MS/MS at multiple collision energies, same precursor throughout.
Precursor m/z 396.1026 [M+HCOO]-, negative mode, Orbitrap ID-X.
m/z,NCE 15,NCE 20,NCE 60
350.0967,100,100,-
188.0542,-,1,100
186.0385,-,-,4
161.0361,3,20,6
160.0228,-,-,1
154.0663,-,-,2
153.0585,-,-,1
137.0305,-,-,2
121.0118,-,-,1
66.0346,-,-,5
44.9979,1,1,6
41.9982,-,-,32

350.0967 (C19H16N3O2S-) rules the low-energy spectrum, and 188.0542 (C11H10NS-) rules the high-energy one.
{"fragments": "350.0967 C19H16N3O2S-; 188.0542 C11H10NS-; 161.0361 C8H5N2O2-; 41.9982 CNO-", "formula": "C19H17N3O2S", "smiles": "NC(=O)c1cccc(NC(=O)c2c(-n3cccc3)sc3c2CCC3)c1"}
